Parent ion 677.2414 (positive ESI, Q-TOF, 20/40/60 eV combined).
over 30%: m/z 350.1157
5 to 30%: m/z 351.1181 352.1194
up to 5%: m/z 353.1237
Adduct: [2M+Na]+
Formula: C14H21N3O4S
